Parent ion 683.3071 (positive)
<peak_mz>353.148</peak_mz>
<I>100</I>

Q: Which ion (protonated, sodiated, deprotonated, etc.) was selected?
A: [2M+Na]+
Q: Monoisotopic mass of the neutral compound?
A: 330.1580
Q: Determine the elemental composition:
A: C18H22N2O4
Q: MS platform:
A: Bruker timsTOF Pro 2
Q: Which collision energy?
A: 20 eV
Q: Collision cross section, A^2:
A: 256.4
